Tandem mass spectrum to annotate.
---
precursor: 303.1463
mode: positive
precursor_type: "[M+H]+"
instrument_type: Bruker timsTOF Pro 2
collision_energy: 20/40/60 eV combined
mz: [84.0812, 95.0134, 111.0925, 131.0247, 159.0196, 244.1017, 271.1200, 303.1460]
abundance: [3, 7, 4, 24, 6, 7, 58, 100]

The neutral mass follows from [M+H]+ as 303.1463 - 1.0073 = 302.1390 Da.
Entry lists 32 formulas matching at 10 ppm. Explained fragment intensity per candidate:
C12H19FN4O4 0.0 ppm, 67%
C13H23N2O4P -1.7 ppm, 67%
C15H18N4O3 +3.8 ppm, 94%
C12H22ClF3N2O +5.8 ppm, 68%
C10H19ClN8O +6.6 ppm, 72%
best_formula=C15H18N4O3 ppm_error=+3.8 rdbe=9
Fragment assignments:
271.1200 C14H15N4O2+, loss of methanol (CH4O)
159.0196 C8H3N2O2+, loss of C7H16N2O
131.0247 C7H3N2O+, loss of C8H16N2O2
111.0925 C6H11N2+, loss of C9H8N2O3
Bond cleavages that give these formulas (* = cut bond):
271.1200 *CCN1CCN(c2oc(-c3ccco3)nc2C#N)CC1
159.0196 *c1oc(-c2ccco2)nc1C#N
111.0925 *CCN1CCN(*)CC1
Spectrum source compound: c1(-c2nc(C#N)c(N3CCN(CCOC)CC3)o2)ccco1, C15H18N4O3.
